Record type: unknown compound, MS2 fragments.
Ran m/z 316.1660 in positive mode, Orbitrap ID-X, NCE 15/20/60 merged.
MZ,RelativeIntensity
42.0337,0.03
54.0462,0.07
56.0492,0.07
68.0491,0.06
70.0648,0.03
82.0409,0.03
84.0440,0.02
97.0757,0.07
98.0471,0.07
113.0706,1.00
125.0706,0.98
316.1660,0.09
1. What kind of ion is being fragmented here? [M+H]+
2. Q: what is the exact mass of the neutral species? 315.1583
3. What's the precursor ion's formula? C17H22N3O3+
4. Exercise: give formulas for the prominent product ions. 125.0706 C6H9N2O+; 113.0706 C5H9N2O+; 98.0471 C4H6N2O+; 97.0757 C5H9N2+; 68.0491 C4H6N+; 54.0462 C4H6+
5. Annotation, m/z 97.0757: C5H9N2+
6. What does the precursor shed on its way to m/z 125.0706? C11H13NO2
7. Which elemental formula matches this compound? C17H21N3O3
8. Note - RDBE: 9
9. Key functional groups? amide, alcohol, methoxy, benzene ring, pyrazole
10. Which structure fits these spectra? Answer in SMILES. COc1nn(C)cc1CNC(=O)C1(c2ccccc2)CC(O)C1
